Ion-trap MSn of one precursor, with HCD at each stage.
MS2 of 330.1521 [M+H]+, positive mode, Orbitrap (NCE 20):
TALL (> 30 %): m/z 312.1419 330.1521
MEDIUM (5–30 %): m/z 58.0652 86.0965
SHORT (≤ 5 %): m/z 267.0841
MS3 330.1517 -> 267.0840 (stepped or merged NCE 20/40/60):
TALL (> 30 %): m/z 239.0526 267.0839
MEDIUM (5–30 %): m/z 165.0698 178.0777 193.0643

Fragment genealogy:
C19H24NO2S+ -(C2H9NO)-> C17H15OS+
Q: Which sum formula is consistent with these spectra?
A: C19H23NO2S
Q: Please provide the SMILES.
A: CN(C)CCCOc1ccc2c(c1)Sc1ccccc1CC2O
